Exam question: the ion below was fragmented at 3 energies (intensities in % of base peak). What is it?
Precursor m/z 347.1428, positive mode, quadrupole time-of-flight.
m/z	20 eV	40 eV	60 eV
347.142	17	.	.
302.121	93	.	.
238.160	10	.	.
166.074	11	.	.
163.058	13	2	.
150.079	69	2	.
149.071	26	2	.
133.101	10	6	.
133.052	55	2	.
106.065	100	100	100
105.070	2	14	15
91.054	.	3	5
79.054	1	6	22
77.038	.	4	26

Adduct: [M+H]+
Fragments: 302.121 C17H20NO2S+; 163.058 C10H11S+; 150.079 C8H10N2O+; 149.071 C8H9N2O+; 133.101 C10H13+; 133.052 C8H7NO+; 106.065 C7H8N+; 105.070 C8H9+
Formula: C18H22N2O3S
Smiles: CCc1cccc(CC)c1S(=O)(=O)Nc1ccc(CC(N)=O)cc1
